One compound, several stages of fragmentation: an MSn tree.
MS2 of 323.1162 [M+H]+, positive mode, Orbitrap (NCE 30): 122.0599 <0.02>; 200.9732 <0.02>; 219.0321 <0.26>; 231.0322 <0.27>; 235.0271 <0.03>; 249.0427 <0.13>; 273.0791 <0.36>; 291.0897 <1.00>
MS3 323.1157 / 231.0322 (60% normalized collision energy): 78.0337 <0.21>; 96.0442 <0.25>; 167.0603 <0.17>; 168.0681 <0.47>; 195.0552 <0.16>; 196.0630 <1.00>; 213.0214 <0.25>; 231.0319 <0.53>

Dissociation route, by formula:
C16H20ClN2O3+, minus C4H12O2 gives C12H8ClN2O+
1. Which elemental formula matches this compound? C16H19ClN2O3
2. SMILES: COC(=O)c1c(NCCC(C)C)c2cccc(Cl)c2[nH]c1=O
3. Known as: METHYL 8-CHLORO-4-[(3-METHYLBUTYL)AMINO]-2-OXO-1,2-DIHYDROQUINOLINE-3-CARBOXYLATE
